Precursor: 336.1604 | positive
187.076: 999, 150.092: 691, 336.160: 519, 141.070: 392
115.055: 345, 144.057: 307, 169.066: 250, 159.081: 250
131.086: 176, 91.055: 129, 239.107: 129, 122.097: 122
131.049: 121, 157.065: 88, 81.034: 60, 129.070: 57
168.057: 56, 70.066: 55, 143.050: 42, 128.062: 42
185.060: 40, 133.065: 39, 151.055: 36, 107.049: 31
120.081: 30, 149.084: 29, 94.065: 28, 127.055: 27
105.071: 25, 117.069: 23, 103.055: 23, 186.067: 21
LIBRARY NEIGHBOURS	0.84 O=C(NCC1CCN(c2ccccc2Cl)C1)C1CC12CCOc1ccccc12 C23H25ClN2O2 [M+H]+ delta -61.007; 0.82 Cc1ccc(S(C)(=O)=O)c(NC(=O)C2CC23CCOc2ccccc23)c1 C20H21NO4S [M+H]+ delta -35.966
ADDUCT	[M+H-CH3OH]+
NEUTRAL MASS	367.1784
FORMULA	C22H25NO4
FRAGMENTS	187.076 C12H11O2+; 150.092 C9H12NO+; 144.057 C10H8O+; 141.070 C11H9+; 115.055 C9H7+
RDBE	11
SMILES	COCc1ccc(C2CCCN2C(=O)C2CC23CCOc2ccccc23)o1
INSTRUMENT	Bruker timsTOF Pro 2
COLLISION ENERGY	stepped 20/40/60 eV
CCS	184.3
